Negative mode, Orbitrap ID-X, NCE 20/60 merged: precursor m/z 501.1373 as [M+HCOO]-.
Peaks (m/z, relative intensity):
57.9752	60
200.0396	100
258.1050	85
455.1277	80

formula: C23H25ClN4O2S
precursor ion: C24H26ClN4O4S-
smiles: COc1ccc(NC(=O)CSC2=NC3(CCN(C)CC3)N=C2c2ccccc2)cc1Cl
